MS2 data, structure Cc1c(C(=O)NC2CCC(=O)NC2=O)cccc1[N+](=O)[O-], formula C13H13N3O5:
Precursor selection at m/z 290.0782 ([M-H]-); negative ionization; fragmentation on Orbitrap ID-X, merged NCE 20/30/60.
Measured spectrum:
290.0775(999) [C13H12N3O5-] | 41.9981(312) [CNO-] | 272.0671(274) [C13H10N3O4-] |
82.0293(177) [C4H4NO-] | 45.9930(158) [NO2-] | 128.0348(126) |
179.0456(116) [C8H7N2O3-] | 136.0398(101) [C7H6NO2-] | 219.0769(78) [C11H11N2O3-] |
189.0299(73) [C9H5N2O3-] | 153.0300(63) [C6H5N2O3-] | 110.0242(51) [C5H4NO2-] |
159.0320(33) [C9H5NO2-] | 106.0419(32) | 121.0290(27) [C7H5O2-] |
161.0351(25) [C8H5N2O2-]
